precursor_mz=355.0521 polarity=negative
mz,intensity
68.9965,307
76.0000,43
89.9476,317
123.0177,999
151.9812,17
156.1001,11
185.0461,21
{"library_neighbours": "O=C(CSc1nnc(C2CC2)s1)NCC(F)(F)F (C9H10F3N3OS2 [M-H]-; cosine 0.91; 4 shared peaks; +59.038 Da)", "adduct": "[M-H]-", "neutral_mass": "356.0589", "candidate_formulas": "C11H15F3N4O2S2 (+1.5 ppm), C11H20Cl2F2O6 (-3.2 ppm), C11H10ClF5N6 (+5.1 ppm), C12H18Cl2F4O3 (+6.9 ppm); 144 CHNOPSFCl formulas within 10 ppm", "formula": "C11H15F3N4O2S2", "smiles": "CC(Sc1nnc(N2CCOCC2)s1)C(=O)NCC(F)(F)F", "instrument": "Bruker timsTOF Pro 2", "collision_energy": "60 eV", "ccs": "177.5"}
